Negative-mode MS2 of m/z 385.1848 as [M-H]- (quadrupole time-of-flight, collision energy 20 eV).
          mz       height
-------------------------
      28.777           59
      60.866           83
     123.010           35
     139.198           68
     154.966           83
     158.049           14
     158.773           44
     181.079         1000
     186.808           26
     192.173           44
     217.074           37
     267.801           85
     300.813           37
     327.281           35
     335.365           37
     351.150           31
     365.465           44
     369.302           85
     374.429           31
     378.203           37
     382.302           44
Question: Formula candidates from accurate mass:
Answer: C21H24F2N4O (+0.7 ppm), C20H28F2O5 (+4.1 ppm), C17H32F2O5S (-4.6 ppm), C20H26N4O4 (-8.6 ppm); 77 CHNOPSFCl formulas within 10 ppm
Question: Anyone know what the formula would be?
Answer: C21H24F2N4O
Question: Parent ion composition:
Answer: C21H23F2N4O-
Question: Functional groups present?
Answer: amide, benzene ring, pyrrolidine, aryl fluoride
Question: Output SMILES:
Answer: O=C(NCC1CCCN1c1cccnn1)C1(c2cc(F)cc(F)c2)CCCC1
